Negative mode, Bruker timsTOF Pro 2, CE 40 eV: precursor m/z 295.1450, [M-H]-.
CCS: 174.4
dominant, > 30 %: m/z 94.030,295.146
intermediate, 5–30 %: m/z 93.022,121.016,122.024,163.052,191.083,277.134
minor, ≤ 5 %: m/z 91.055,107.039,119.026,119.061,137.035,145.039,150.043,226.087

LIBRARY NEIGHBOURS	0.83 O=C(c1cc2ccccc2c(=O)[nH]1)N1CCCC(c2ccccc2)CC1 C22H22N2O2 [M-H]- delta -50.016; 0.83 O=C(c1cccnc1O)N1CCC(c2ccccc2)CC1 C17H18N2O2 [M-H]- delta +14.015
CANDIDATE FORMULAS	C18H20N2O2 (-0.7 ppm), C11H20N8S (-3.0 ppm), C13H23F3N2S (-3.8 ppm), C11H25FN4S2 (+6.1 ppm); 24 CHNOPSFCl formulas within 10 ppm
FORMULA	C18H20N2O2
PRECURSOR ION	C18H19N2O2-
NEUTRAL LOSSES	H2O (water) to 277.134
SMILES	O=C(c1cccnc1O)N1CCCC1CCc1ccccc1
